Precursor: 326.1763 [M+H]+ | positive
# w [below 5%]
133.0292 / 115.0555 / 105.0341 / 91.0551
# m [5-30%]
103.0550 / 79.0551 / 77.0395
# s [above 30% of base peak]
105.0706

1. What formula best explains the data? C20H23NO3
2. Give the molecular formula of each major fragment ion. 133.0292 C8H5O2+, 105.0706 C8H9+, 105.0341 C7H5O+, 103.0550 C8H7+, 79.0551 C6H7+, 77.0395 C6H5+
3. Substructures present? carboxylic acid, tertiary amine, benzene ring
4. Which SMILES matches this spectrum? Cc1ccc(C(C)CN2CCOc3c(cccc3C(=O)O)C2)cc1
5. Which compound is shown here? 4-[2-(4-methylphenyl)propyl]-2,3,4,5-tetrahydro-1,4-benzoxazepine-9-carboxylic acid
6. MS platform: Bruker timsTOF Pro 2
7. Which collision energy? 60 eV
